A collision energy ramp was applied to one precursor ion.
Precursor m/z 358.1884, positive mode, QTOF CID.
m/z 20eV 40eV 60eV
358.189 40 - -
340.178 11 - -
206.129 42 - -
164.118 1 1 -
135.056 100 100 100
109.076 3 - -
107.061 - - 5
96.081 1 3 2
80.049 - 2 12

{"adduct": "[M+H]+", "fragments": "340.178 C18H22N5O2+, 206.129 C11H16N3O+, 135.056 C7H7N2O+, 80.049 C5H6N+", "formula": "C18H23N5O3", "smiles": "OC1(Cc2nc(C3CC3)no2)CCCN(C(=O)c2cnn3c2CCC3)C1", "name": "3-[(3-cyclopropyl-1,2,4-oxadiazol-5-yl)methyl]-1-{4H,5H,6H-pyrrolo[1,2-b]pyrazole-3-carbonyl}piperidin-3-ol"}
